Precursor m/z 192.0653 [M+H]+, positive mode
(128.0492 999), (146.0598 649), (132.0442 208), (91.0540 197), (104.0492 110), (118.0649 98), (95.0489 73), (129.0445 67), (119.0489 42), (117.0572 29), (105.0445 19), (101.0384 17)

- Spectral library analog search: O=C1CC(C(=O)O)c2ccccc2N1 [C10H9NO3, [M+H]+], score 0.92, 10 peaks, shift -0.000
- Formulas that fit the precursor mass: C8H11F2NS (0.0 ppm), C10H9NO3 (-1.1 ppm), C5H10ClN5O (+3.3 ppm)
- So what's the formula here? C10H9NO3
- Precursor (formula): C10H10NO3+
- Class-specific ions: 91.0540 = benzyl/tropylium
- Which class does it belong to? Indoles and derivatives
- Annotated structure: O=C(O)CC1C(=O)Nc2ccccc21
- Proper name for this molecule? Oxindole-3-acetic acid
- MS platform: Orbitrap ID-X
- CE: NCE 60%
